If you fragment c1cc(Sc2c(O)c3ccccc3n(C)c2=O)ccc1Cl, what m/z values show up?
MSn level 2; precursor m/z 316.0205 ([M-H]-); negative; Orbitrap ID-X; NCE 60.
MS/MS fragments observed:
Ion m/z = 41.998, 144.045, 162.001, 172.040, 189.996, 205.019, 257.990, 258.998
rel. int. = 5, 13, 6, 17, 9, 100, 12, 16
ann = CNO-, C9H6NO-, C8H4NOS-, C10H6NO2-, C9H4NO2S-, C10H7NO2S-, -, -
